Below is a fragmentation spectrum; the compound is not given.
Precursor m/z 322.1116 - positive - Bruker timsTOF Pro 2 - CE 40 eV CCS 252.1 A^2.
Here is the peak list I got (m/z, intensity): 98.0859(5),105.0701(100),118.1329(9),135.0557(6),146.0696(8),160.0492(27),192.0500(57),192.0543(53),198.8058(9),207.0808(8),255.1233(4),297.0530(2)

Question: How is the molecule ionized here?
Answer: [M+H]+
Question: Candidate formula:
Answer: C16H19NO4S
Question: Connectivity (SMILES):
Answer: COc1ccccc1C1CCCN1S(=O)(=O)c1ccc(C)o1
